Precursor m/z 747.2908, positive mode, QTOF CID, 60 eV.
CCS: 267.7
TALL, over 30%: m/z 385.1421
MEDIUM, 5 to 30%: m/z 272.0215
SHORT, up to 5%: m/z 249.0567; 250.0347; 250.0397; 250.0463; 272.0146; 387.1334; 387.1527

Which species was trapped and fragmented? [2M+Na]+. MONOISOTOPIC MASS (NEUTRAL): 362.1512. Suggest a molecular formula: C15H26N2O6S. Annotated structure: CC1CCC(NS(=O)(=O)CC(=O)N2CCOC(CC(=O)O)C2)CC1.
